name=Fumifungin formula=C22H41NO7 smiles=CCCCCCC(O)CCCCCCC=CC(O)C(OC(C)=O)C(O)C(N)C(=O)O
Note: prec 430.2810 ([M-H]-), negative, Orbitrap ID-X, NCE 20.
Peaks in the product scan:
74.0243[0.06] C2H4NO2-, 116.0348[1.00] C4H6NO3-, 140.0348[0.15] C6H6NO3-, 158.0453[0.03] C6H8NO4-, 430.2789[0.77] C22H40NO7-
